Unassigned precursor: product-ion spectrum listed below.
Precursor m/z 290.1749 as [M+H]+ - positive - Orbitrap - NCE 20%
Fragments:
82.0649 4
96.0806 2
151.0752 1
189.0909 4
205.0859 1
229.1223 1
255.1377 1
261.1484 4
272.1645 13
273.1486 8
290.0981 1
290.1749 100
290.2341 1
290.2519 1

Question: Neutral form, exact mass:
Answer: 289.1678
Question: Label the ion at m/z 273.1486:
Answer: C17H21O3+
Question: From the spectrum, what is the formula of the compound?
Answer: C17H23NO3
Question: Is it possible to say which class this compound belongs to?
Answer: Benzenoids > Indanes > Indanones
Question: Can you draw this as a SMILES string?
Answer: COc1cc2c(cc1OC)C(=O)C(CC1CCNCC1)C2
